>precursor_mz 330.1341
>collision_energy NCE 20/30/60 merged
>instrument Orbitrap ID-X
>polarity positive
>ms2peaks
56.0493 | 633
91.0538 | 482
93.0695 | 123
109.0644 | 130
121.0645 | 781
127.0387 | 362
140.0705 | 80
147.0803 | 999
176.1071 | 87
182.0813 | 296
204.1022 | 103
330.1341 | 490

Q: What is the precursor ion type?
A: [M+H]+
Q: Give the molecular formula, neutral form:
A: C18H19NO5
Q: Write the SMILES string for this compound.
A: COc1ccccc1CC(=O)N1CC(Oc2cc(C)oc(=O)c2)C1
